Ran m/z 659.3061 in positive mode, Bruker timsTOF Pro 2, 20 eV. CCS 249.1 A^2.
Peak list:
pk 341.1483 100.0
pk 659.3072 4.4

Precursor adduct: [2M+Na]+
Which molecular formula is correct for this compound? C17H22N2O4
Annotate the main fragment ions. 341.1483 C17H22N2NaO4+
